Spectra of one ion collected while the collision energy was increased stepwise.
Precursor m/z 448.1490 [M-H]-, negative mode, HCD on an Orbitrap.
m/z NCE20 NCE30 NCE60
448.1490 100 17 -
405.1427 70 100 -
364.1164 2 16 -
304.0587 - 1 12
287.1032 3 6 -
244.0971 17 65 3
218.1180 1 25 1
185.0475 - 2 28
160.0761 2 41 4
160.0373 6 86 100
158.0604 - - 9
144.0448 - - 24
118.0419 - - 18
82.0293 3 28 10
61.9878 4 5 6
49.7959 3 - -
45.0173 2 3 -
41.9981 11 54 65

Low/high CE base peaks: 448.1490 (C22H21F3N3O4-) / 160.0373 (C7H5F3N-).
FORMULA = C22H22F3N3O4
SMILES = COCCOc1ccc(C2NC(=O)NC(C)=C2C(=O)Nc2ccccc2C(F)(F)F)cc1
